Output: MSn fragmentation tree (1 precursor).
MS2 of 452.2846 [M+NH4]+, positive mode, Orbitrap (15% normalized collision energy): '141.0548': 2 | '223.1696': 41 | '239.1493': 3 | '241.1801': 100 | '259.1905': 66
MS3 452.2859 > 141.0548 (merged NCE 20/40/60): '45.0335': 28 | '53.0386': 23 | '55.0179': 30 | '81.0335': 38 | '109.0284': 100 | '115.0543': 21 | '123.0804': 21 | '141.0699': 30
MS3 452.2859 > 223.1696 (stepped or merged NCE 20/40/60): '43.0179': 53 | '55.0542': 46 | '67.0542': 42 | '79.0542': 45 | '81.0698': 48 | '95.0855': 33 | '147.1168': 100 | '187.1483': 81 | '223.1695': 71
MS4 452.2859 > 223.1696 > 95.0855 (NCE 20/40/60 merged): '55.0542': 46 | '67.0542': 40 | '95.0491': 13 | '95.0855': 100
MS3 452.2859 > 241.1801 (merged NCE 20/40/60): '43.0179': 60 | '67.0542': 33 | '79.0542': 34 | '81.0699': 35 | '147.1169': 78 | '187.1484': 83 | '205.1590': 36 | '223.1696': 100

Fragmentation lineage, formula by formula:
C21H42NO9+ -(C14H33NO6)-> C7H9O3+
C21H42NO9+ -(C7H19NO7)-> C14H23O2+ -(C7H12O2)-> C7H11+
C21H42NO9+ -(C7H17NO6)-> C14H25O3+
Formula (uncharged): C21H38O9
Compound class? Fatty Acyls / Fatty acyl glycosides
Which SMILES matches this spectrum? COCC1OC(OC(CCCCCC(C)=O)CCCCCC(=O)O)C(O)C(O)C1O
